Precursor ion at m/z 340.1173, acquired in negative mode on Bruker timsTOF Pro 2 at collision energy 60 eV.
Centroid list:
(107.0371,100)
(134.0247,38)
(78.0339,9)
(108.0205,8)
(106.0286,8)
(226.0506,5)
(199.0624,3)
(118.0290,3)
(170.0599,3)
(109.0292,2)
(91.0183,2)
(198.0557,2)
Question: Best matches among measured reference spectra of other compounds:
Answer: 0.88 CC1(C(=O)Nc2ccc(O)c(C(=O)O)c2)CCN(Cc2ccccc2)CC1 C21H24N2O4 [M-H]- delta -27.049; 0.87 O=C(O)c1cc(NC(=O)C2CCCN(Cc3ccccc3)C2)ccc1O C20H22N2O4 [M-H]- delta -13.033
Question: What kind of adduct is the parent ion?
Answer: [M-H]-
Question: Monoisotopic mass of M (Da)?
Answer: 341.1263
Question: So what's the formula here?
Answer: C19H19NO5
Question: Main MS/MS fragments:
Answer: 226.0506 C13H8NO3-; 134.0247 C7H4NO2-; 118.0290 C7H4NO-; 108.0205 C6H4O2-; 106.0286 C6H4NO-; 78.0339 C5H4N-
Question: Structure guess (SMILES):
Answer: COc1ccccc1Oc1ccc(NC(=O)C2(C(=O)O)CC2C)cc1
